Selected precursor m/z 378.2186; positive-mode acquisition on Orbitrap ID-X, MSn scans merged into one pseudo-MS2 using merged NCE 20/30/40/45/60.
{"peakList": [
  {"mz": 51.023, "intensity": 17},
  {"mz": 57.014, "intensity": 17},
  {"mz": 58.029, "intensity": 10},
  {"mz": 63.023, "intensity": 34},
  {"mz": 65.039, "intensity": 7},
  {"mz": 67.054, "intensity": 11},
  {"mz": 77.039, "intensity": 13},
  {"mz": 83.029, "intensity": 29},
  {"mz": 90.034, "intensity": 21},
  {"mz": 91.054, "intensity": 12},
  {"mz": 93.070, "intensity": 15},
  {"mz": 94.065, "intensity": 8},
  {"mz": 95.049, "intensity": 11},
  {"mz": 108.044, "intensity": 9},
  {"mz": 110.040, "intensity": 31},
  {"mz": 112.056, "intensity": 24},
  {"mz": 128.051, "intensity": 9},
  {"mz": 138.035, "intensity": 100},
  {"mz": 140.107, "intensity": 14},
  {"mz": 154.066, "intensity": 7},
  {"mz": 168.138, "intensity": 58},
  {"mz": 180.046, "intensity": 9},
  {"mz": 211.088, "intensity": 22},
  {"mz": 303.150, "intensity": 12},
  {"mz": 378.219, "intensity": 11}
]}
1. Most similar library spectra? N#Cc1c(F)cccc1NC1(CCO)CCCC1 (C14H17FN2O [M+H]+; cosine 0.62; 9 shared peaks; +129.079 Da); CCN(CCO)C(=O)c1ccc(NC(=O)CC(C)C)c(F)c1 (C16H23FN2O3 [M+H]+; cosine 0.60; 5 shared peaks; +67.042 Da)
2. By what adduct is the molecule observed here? [M+H]+
3. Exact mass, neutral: 377.2115
4. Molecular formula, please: C20H28FN3O3
5. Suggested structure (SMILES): COCCN1C2CCC1CC(N(C)C(=O)c1ccc(NC(C)=O)c(F)c1)C2
